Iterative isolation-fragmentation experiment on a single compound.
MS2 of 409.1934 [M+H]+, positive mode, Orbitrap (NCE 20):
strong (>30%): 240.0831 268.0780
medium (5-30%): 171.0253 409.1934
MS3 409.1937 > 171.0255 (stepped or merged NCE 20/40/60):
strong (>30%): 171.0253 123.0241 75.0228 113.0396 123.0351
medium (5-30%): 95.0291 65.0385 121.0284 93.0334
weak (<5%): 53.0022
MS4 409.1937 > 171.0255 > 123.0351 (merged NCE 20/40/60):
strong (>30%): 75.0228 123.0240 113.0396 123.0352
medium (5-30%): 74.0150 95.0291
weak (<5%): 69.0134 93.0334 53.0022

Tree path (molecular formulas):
C21H27F2N2O4+ -(C13H22N2O2)-> C8H5F2O2+
{"formula": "C21H26F2N2O4", "smiles": "O=C(C1CCCN1C(=O)c1ccccc1OC(F)F)N1CC(C2CCOCC2)C1"}
